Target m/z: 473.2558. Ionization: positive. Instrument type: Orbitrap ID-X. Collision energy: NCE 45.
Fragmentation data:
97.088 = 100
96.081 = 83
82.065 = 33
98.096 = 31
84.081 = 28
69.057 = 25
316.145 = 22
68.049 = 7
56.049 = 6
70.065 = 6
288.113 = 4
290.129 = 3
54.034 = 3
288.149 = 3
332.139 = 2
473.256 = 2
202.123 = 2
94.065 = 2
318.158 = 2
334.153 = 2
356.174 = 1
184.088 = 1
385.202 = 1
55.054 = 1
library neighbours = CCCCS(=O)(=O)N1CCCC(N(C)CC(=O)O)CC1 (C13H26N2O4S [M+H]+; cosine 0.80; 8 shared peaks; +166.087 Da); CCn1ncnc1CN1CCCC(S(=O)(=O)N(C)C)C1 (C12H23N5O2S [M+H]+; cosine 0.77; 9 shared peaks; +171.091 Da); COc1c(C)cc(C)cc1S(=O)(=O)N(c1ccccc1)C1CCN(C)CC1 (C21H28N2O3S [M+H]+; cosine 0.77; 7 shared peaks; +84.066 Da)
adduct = [M+H]+
neutral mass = 472.2474
formula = C28H32N4O3
rdbe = 15
groups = tertiary amine, aniline nitrogen, benzene ring, pyrrolidine, pyrimidine
smiles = C1=CCOCc2cc(ccc2OCCN2CCCC2)Nc2nccc(n2)-c2cccc(c2)COC1
name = Pacritinib
